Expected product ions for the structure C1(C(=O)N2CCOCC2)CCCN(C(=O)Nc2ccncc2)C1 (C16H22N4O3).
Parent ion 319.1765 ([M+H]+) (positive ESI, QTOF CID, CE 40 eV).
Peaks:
strong (>30%): 84.0817 [C5H10N+] 112.0764 [C6H10NO+] 121.0403 [C6H5N2O+] 199.1448 [C10H19N2O2+]
medium (5-30%): 88.0765 [C4H10NO+] 170.1184 [C9H16NO2+]
weak (<5%): 100.0763 [C5H10NO+]
